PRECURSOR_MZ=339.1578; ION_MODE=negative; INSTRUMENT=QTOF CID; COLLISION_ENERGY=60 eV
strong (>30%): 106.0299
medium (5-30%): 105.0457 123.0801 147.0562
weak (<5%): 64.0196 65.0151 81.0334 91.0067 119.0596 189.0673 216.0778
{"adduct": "[M-H]-", "neutral_mass": "340.1648", "precursor_ion": "C17H19N6O2-", "fragments": "216.0778 C11H10N3O2-; 147.0562 C8H7N2O-; 105.0457 C6H5N2-", "formula": "C17H20N6O2", "rdbe": "11", "groups": "amide, furan, pyrazole", "name": "3-(5-methylfuran-2-yl)-5-[3-(propan-2-yl)-5H,6H,7H,8H-[1,2,4]triazolo[4,3-a]pyrazine-7-carbonyl]-1H-pyrazole", "smiles": "Cc1ccc(-c2cc(C(=O)N3CCn4c(nnc4C(C)C)C3)[nH]n2)o1"}
